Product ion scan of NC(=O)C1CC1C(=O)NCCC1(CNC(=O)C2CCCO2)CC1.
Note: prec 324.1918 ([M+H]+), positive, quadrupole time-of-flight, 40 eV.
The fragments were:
71.0494 [0.73] <C4H7O+>; 79.0543 [0.25] <C6H7+>; 81.0701 [0.85] <C6H9+>; 94.0286 [0.08] <C5H4NO+>; 98.0968 [1.00] <C6H12N+>; 112.0397 [0.52] <C5H6NO2+>; 116.0711 [0.13] <C5H10NO2+>; 124.0400 [0.20] <C6H6NO2+>; 192.1028 [0.11] <C11H14NO2+>; 196.1339 [0.99] <C11H18NO2+>
